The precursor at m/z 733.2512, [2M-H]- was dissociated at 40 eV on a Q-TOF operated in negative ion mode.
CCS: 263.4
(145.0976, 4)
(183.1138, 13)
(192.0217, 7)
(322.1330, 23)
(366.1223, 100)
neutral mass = 367.1299
formula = C17H22ClN3O4
fragments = 366.1223 C17H21ClN3O4-, 322.1330 C16H21ClN3O2-, 192.0217 C10H7ClNO-, 183.1138 C9H15N2O2-, 145.0976 C6H13N2O2-
smiles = CN(C)CCN(CC(=O)O)C(=O)C1CC(=O)N(c2ccc(Cl)cc2)C1
